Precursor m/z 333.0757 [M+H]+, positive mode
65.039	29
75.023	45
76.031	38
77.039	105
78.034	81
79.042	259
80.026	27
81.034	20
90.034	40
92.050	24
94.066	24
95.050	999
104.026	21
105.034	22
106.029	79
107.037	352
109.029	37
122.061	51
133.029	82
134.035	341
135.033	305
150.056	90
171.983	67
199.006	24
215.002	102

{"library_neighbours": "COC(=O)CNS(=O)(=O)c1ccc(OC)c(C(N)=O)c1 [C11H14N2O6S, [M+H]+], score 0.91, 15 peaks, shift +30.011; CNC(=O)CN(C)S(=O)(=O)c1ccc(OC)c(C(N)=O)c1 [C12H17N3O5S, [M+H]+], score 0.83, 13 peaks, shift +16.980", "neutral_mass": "332.0678", "candidate_formulas": "C12H13F5O5 (+0.3 ppm), C12H16N2O7S (+1.8 ppm), C7H18Cl2N8OS (-5.1 ppm), C9H14ClN8O2P (+5.5 ppm); 99 CHNOPSFCl formulas within 10 ppm", "formula": "C12H16N2O7S", "rdbe": "6", "smiles": "COC(=O)C(CO)NS(=O)(=O)c1ccc(OC)c(C(N)=O)c1", "name": "methyl (2S)-2-(3-carbamoyl-4-methoxybenzenesulfonamido)-3-hydroxypropanoate", "instrument": "Bruker timsTOF Pro 2", "collision_energy": "60 eV", "ccs": "171.8"}
